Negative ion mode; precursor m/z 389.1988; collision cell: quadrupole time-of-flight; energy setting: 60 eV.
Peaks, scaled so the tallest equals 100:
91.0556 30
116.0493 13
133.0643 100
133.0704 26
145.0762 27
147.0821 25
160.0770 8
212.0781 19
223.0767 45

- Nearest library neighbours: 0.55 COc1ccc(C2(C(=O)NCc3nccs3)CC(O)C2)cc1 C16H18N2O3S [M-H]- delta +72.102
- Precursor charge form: [M-H]-
- what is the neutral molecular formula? C23H26N4O2
- Neutral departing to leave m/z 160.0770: C13H15N3O
- Structure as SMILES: Cc1cccc(C(=O)NC2CCN(C(=O)c3cc(C#N)cc(N(C)C)c3)CC2)c1
